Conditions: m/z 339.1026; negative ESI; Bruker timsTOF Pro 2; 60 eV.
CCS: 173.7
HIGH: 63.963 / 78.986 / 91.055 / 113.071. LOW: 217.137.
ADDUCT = [M-H]-
NEUTRAL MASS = 340.1093
CANDIDATE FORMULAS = C9H19F3N2O8 (+1.5 ppm), C15H20N2O5S (+1.7 ppm), C12H16N6O6 (-9.6 ppm); 82 CHNOPSFCl formulas within 10 ppm
FORMULA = C15H20N2O5S
FRAGMENTS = 217.137 C13H17N2O-; 113.071 C5H9N2O-; 91.055 C7H7-; 78.986 CH3O2S-; 63.963 O2S-
GROUPS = carboxylic acid; amide; sulfonamide; benzene ring; pyrrolidine
NAME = 3-{2-[(1-methanesulfonylpyrrolidin-2-yl)formamido]ethyl}benzoic acid
SMILES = CS(=O)(=O)N1CCCC1C(=O)NCCc1cccc(C(=O)O)c1
